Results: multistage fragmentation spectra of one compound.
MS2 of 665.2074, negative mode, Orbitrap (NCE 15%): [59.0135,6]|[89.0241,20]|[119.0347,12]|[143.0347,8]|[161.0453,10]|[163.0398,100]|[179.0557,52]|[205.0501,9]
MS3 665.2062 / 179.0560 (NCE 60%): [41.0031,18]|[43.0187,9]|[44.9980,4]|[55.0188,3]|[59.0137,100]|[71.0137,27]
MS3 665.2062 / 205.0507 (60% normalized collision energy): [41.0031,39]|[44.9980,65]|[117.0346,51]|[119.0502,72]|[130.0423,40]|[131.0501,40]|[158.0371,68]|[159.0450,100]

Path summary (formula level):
C31H37O16-, minus C25H26O10 gives C6H11O6-
C31H37O16-, minus C20H28O12 gives C11H9O4-
Which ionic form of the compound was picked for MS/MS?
[M+HCOO]-
Based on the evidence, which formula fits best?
C30H36O14
SMILES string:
CC1=CC(=O)C2(OC3OC(C)C(O)C(O)C3OC(=O)C=Cc3ccccc3)C=COC(OC3OC(CO)C(O)C(O)C3O)C12
